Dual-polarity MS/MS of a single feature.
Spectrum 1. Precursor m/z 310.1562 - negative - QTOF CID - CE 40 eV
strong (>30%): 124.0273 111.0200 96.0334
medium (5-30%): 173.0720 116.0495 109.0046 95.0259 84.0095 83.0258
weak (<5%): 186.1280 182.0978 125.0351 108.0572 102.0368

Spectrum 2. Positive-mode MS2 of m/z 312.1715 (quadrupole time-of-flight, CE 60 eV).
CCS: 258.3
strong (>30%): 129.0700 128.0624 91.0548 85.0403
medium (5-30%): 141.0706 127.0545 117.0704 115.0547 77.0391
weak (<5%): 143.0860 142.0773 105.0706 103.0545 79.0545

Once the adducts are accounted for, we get 311.1635 from 310.1562 as [M-H]-, 311.1642 from 312.1715 as [M+H]+.
formula	C18H21N3O2
fragments	from the [M+H]+ precursor, 129.0700 C10H9+; 128.0624 C10H8+; 115.0547 C9H7+; 91.0548 C7H7+; 85.0403 C3H5N2O+
smiles	Cc1nocc1NC(=O)N1CC2(CCCC2)C1c1ccccc1
